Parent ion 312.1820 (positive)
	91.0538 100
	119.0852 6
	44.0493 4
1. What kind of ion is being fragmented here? [M+H]+
2. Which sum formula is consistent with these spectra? C17H21N5O
3. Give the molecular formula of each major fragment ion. 119.0852 C9H11+, 91.0538 C7H7+, 44.0493 C2H6N+
4. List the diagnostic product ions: 91.0538 = benzyl/tropylium
5. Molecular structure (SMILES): CC(CN(C)Cc1nnc2c(=O)n(C)ccn12)c1ccccc1
6. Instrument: Orbitrap ID-X
7. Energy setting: NCE 60%
